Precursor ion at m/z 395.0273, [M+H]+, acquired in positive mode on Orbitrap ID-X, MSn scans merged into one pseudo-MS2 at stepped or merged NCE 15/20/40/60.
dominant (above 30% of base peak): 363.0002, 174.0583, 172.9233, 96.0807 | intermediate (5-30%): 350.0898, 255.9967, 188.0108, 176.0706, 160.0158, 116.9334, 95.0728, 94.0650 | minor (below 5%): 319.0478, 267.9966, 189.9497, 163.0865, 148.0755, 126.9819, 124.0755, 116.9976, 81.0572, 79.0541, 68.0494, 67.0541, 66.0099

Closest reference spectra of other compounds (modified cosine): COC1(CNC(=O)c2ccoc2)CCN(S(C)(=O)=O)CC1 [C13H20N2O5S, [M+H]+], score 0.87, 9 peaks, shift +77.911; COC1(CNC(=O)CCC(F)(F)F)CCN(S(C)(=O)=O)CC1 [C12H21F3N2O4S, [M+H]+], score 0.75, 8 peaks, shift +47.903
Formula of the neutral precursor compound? C13H19BrN2O5S
What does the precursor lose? CH4O (methanol) to 363.0002
Structure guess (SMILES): N1(S(C)(=O)=O)CCC(CNC(=O)c2ccc(Br)o2)(OC)CC1
